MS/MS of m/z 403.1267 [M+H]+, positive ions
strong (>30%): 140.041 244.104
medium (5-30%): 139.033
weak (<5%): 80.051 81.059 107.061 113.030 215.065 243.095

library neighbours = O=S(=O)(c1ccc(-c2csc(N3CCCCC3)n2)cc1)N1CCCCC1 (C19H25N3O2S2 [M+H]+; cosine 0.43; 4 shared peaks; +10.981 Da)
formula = C19H22N4O2S2
precursor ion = C19H23N4O2S2+
smiles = CCn1cc(S(=O)(=O)N(C)c2nc3c(s2)CC(c2ccccc2)CC3)cn1
instrument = Bruker timsTOF Pro 2
collision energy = 40 eV
ccs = 198.4
